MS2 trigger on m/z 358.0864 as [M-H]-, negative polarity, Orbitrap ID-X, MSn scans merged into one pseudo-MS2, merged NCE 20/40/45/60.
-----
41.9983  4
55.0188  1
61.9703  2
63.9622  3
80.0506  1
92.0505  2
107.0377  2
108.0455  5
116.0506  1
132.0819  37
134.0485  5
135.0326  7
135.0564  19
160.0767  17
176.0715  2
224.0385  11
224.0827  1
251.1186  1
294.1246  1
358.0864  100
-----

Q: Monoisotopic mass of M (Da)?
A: 359.0940
Q: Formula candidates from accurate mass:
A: C9H18F5N3O4S (-0.4 ppm), C17H17N3O4S (-0.8 ppm), C10H11F6N7O (+2.1 ppm), C14H15F2N3O6 (+2.2 ppm), C10H14FN9O3S (+3.5 ppm); 54 CHNOPSFCl formulas within 5 ppm
Q: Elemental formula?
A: C17H17N3O4S
Q: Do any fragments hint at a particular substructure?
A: 41.9983 = cyanate
Q: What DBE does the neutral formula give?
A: 11
Q: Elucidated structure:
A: C1Cc2cc(NS(=O)(=O)c3ccc(N4CCCC4=O)cc3)cnc2O1
